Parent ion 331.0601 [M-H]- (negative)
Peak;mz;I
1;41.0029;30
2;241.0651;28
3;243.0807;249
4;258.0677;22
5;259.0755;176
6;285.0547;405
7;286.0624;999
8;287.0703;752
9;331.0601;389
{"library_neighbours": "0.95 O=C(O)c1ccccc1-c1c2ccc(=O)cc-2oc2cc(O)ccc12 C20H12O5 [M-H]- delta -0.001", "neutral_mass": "332.0685", "candidate_formulas": "C15H12F4O4 (+0.6 ppm), C18H14F2O2S (-2.7 ppm), C20H12O5 (-3.3 ppm), C18H11F3O3 (+4.1 ppm); 49 CHNOPSFCl formulas within 5 ppm", "formula": "C20H12O5", "precursor_ion": "C20H11O5-", "class": "Benzopyrans / 1-benzopyrans", "smiles": "O=C1OC2(c3ccc(O)cc3Oc3cc(O)ccc32)c2ccccc21", "name": "fluorescein", "instrument": "Orbitrap ID-X, MSn scans merged into one pseudo-MS2", "collision_energy": "NCE 20/30/40/60 merged"}
